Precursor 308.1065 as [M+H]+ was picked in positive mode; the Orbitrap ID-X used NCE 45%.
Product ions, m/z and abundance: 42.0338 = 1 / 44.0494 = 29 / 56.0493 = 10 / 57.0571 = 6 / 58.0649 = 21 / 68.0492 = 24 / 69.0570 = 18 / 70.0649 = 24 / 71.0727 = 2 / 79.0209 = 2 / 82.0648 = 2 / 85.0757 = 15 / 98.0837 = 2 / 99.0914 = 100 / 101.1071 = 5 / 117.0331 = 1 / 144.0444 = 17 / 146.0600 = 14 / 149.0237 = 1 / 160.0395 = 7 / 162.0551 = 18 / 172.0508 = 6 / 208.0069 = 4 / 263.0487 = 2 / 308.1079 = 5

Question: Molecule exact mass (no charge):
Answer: 307.0991
Question: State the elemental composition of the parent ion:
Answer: C14H18N3O3S+
Question: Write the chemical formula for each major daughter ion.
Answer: 99.0914 C5H11N2+; 70.0649 C4H8N+; 44.0494 C2H6N+
Question: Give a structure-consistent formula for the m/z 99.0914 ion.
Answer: C5H11N2+
Question: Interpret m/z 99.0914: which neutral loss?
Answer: C9H7NO3S
Question: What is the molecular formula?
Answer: C14H17N3O3S
Question: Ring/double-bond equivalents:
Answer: 8
Question: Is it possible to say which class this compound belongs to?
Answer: Isoquinolones and derivatives
Question: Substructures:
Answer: secondary amine, sulfonamide, benzene ring, pyridine
Question: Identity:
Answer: Hydroxyfasudil
Question: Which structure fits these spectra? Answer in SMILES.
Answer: c1(=O)[nH]ccc2c(S(=O)(=O)N3CCCNCC3)cccc12
